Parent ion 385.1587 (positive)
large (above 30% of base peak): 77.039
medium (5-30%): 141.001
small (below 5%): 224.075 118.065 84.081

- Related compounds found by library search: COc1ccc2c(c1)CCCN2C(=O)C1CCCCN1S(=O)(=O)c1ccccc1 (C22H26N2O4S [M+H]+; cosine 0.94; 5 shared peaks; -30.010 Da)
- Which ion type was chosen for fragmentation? [M+H]+
- Determine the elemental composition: C21H24N2O3S
- Deduced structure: CC1Cc2ccccc2N1C(=O)C1CCCCN1S(=O)(=O)c1ccccc1
- Instrument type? Bruker timsTOF Pro 2
- Which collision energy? 60 eV
- Collision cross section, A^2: 185.4
